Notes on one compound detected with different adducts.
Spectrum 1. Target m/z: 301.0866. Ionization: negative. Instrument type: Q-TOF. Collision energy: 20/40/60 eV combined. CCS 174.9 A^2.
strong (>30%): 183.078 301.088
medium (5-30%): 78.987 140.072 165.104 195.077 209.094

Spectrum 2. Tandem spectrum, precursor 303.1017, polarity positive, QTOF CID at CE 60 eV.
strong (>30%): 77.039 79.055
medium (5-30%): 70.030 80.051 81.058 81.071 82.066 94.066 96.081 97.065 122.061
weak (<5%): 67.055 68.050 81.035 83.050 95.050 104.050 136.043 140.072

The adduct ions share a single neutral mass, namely 302.0939 from 301.0866 as [M-H]-; 302.0944 from 303.1017 as [M+H]+.
formula	C12H18N2O5S
fragments	from the [M+H]+ precursor, 122.061 C7H8NO+; 96.081 C6H10N+; 94.066 C6H8N+; 79.055 C6H7+; 77.039 C6H5+
smiles	C1CN(C(=O)N2CCS(=O)(=O)CC2)CC2C1C2C(=O)O
